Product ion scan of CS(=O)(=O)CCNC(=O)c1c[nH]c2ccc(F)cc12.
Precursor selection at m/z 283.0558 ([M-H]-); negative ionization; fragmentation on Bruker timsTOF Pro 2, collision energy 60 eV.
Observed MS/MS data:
159.0369   100; 134.0416   64; 63.9629   16; 114.0354   10; 78.9860   7; 133.0332   5; 173.0524   5; 139.0308   4; 203.0613   2; 172.0441   2
Collision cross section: 160.6
